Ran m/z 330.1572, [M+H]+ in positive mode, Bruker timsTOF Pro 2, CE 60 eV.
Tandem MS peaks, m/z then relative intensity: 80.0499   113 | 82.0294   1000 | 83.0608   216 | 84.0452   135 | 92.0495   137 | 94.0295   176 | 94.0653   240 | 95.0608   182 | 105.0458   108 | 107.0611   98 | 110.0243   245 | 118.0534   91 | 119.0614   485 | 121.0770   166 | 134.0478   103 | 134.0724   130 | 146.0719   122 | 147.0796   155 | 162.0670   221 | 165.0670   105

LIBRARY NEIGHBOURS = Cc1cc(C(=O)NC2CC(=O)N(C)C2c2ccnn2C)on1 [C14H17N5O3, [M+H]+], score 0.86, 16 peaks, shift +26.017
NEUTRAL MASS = 329.1488
CANDIDATE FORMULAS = C16H19N5O3 (+3.4 ppm), C10H21F2N5O5 (-3.5 ppm), C9H24FN7OS2 (+9.6 ppm); 39 CHNOPSFCl formulas within 10 ppm
FORMULA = C16H19N5O3
GROUPS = amide; lactam; pyrazole
SMILES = C(=O)(NC1CC(=O)N(C2CC2)C1c1ccnn1C)c1cc(C)no1
NAME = N-[(2R,3R)-1-cyclopropyl-2-(1-methyl-1H-pyrazol-5-yl)-5-oxopyrrolidin-3-yl]-3-methyl-1,2-oxazole-5-carboxamide
